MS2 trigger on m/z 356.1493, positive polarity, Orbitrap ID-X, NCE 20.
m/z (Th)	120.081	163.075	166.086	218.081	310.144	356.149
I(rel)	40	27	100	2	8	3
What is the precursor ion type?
[M+H]+
State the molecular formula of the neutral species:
C20H21NO5
Present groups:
carboxylic acid; amide; benzene ring
Propose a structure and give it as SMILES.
O=C(Cc1ccc2c(c1)OCCCO2)NC(Cc1ccccc1)C(=O)O
